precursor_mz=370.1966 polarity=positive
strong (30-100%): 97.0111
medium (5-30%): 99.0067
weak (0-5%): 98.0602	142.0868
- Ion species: [M+H]+
- Deduce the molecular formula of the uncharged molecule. C18H28FN3O2S
- Interpreted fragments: 97.0111 C5H5S+
- How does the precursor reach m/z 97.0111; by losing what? C13H24FN3O2
- 2D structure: CN(CC(O)CN1CCCC1=O)CC1CC(F)CN1Cc1cccs1
- MS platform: Bruker timsTOF Pro 2
- Which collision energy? 60 eV
- CCS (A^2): 181.8
